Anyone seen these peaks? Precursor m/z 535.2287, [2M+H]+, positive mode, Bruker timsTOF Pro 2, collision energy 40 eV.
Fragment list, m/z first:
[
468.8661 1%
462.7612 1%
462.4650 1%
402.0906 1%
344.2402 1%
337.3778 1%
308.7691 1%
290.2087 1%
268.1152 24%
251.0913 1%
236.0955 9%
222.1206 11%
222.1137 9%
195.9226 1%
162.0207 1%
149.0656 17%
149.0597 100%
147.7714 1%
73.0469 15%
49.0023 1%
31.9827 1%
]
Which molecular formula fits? C13H17NO5. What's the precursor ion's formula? C26H35N2O10+. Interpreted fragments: 222.1137 C12H16NO3+, 149.0597 C9H9O2+. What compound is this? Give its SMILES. COCc1ccc(C(=O)NCC(C)(O)C(=O)O)cc1.
